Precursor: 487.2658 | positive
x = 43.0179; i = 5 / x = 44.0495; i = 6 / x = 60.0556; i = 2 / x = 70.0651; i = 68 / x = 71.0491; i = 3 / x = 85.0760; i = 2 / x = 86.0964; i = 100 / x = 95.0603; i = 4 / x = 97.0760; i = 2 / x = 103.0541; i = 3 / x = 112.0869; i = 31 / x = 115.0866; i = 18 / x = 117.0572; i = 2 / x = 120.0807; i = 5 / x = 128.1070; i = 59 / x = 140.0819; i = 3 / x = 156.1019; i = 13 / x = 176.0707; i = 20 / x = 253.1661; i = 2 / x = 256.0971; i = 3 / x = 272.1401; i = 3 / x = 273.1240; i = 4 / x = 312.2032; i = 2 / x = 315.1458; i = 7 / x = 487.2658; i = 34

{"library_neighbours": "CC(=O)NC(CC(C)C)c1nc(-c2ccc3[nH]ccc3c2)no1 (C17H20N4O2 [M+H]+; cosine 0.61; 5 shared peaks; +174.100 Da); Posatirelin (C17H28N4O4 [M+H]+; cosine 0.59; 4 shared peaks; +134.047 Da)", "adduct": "[M+H]+", "formula": "C24H34N6O5", "fragments": "128.1070 C7H14NO+; 86.0964 C5H12N+; 70.0651 C4H8N+", "smiles": "CC(=O)NC(CC(C)C)C(=O)NC(CCCN=C(N)N)C(=O)Nc1ccc2c(C)cc(=O)oc2c1", "name": "Ac-Leu-Arg-AMC", "instrument": "Orbitrap ID-X, MSn scans merged into one pseudo-MS2", "collision_energy": "NCE 20/40/45/60 merged"}
